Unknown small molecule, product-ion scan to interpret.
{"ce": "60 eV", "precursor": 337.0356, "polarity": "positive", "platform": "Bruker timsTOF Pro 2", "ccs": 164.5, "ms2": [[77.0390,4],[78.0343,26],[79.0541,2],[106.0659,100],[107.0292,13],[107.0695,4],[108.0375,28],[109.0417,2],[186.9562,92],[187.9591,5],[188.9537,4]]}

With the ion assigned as [M+H]+, the free molecule has mass 337.0356 - 1.0073 = 336.0283.
The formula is C15H14BrFN2O (+2.9 ppm, RDBE 9).
Given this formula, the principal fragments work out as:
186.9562 C7H5BrF+, loss of C8H10N2O
108.0375 C7H5F+, loss of C8H10BrN2O
107.0292 C7H4F+, loss of C8H11BrN2O
78.0343 C5H4N+, loss of C10H11BrFNO
77.0390 C6H5+, loss of C9H10BrFN2O; phenyl
Here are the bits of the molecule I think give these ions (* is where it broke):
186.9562 *Cc1ccc(F)cc1Br
108.0375 *Cc1ccc(F)cc1*
107.0292 *Cc1ccc(F)cc1*
78.0343 *c1ccccn1
It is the C15H14BrFN2O compound drawn as CC(NC(=O)Cc1ccc(F)cc1Br)c1ccccn1.
